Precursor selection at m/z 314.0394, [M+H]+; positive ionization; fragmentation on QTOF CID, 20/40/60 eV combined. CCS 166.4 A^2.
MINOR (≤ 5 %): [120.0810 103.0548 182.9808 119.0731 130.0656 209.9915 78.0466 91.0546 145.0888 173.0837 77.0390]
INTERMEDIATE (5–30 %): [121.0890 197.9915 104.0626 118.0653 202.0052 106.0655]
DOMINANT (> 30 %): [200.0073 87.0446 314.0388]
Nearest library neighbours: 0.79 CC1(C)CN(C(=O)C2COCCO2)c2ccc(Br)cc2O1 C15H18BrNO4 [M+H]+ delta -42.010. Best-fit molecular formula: C13H16BrNO3. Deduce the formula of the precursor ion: C13H17BrNO3+. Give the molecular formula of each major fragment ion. 200.0073 C8H11BrN+, 197.9915 C8H9BrN+, 121.0890 C8H11N+, 104.0626 C8H8+, 87.0446 C4H7O2+. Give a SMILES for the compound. Cc1cc(NC(=O)C2COCCO2)cc(C)c1Br. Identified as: N-(4-bromo-3,5-dimethylphenyl)-1,4-dioxane-2-carboxamide.
